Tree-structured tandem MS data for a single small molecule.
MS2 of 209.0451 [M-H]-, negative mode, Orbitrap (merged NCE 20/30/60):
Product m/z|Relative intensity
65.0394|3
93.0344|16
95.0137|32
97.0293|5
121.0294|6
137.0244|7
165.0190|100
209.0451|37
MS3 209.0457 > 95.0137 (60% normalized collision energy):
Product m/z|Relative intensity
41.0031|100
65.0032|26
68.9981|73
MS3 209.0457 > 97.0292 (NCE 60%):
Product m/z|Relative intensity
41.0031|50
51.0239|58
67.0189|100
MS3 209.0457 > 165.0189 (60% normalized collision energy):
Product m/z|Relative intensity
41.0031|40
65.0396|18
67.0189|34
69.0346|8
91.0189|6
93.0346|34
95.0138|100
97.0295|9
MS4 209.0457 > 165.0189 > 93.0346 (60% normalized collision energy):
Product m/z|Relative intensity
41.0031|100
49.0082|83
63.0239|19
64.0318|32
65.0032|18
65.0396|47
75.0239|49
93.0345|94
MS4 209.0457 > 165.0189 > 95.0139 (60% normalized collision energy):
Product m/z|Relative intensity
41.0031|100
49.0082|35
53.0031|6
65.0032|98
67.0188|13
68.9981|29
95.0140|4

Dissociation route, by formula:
C10H9O5- -(C2H4O)-> C8H5O4- -(C2O3)-> C6H5O-
Q: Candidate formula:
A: C10H10O5
Q: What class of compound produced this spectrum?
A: Benzene and substituted derivatives / Benzoic acids and derivatives
Q: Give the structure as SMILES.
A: CC1OC(=O)c2c(O)cc(O)cc2C1O
